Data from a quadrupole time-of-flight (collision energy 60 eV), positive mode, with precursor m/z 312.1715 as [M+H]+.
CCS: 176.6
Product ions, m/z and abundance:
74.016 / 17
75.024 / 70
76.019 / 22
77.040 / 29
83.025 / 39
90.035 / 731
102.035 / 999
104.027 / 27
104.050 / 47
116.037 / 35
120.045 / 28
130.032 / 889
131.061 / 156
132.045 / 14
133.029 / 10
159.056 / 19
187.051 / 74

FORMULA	C18H21N3O2
GROUPS	amide, benzene ring
NAME	2-(3-methyl-1,2,4-oxadiazol-5-yl)-N-{spiro[2.5]octan-1-yl}benzamide
SMILES	Cc1noc(-c2ccccc2C(=O)NC2CC23CCCCC3)n1
